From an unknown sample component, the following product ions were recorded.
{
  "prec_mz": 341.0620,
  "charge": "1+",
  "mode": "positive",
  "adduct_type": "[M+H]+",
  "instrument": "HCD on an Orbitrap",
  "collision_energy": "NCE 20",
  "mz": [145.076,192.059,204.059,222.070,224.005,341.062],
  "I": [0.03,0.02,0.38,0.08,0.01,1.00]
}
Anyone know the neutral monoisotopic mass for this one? 340.0549. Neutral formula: C17H13ClN4S. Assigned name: 3-benzyl-6-(4-chlorophenyl)-5H-[1,2,4]triazolo[3,4-b][1,3,4]thiadiazine. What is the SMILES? Clc1ccc(C2=CSc3nnc(Cc4ccccc4)n3N2)cc1.
